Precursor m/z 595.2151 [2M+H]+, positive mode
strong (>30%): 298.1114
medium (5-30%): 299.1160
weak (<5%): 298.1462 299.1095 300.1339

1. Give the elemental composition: C14H19NO4S
2. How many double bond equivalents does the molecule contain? 6
3. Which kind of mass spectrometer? Bruker timsTOF Pro 2
4. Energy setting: 20 eV
5. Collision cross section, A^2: 233.3
